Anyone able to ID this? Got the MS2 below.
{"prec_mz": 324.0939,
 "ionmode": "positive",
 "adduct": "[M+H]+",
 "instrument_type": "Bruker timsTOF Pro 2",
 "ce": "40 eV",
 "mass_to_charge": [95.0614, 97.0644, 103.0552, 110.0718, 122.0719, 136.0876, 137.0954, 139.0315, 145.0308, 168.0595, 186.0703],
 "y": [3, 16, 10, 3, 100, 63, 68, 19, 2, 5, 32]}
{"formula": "C15H18ClN3OS", "smiles": "Cc1nnc(CS(=O)C(C)c2ccc(Cl)cc2)n1C1CC1", "name": "3-{[1-(4-chlorophenyl)ethanesulfinyl]methyl}-4-cyclopropyl-5-methyl-4H-1,2,4-triazole"}
